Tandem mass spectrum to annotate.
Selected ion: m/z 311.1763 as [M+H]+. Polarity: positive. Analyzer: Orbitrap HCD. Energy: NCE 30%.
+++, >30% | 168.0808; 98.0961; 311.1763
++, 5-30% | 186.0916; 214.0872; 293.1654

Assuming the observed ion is [M+H]+, M is 311.1763 - 1.0073 = 310.1690 Da.
14 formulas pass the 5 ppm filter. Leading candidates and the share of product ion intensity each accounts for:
C10H24FN6O2P +2.5 ppm, 71%
C19H22N2O2 +2.9 ppm, 71%
C9H20F2N8O2 +4.2 ppm, 66%
C11H26N4O4S +5.0 ppm, 66%
Rather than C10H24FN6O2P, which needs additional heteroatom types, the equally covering C19H22N2O2 is selected (+2.9 ppm, RDBE 10).
Explaining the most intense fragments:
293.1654 C19H21N2O+, loss of water (H2O)
168.0808 C12H10N+, loss of C7H13NO2
98.0961 C6H12N+, loss of C13H11NO2
Thus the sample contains rac-(3R,6R)-1-(3-cyclopropylquinoline-2-carbonyl)-6-methylpiperidin-3-ol (C19H22N2O2), drawn as CC1CCC(O)CN1C(=O)c1nc2ccccc2cc1C1CC1.
